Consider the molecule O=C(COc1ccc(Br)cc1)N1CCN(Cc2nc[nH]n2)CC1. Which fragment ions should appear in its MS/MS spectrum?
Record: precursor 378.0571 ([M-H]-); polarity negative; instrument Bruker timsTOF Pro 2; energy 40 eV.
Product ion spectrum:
78.919 7 Br-
81.034 7 C5H5O-
82.042 3 C3H4N3-
166.110 100 C7H12N5-
169.960 3
170.945 73 C6H4BrO-
227.967 4 C8H7BrNO2-
239.019 12 C10H12BrN2-
378.061 2
CCS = 181.7
